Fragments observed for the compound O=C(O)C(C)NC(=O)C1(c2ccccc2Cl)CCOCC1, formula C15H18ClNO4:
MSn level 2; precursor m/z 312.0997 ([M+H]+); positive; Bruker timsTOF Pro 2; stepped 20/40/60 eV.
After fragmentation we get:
- > 30 %: 195.0577 125.0160
- 5–30 %: 151.0315 139.0314 142.0782 177.0470 130.0782 165.0469 115.0553 129.0703 116.0625 312.1003
Ion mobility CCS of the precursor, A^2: 161.9
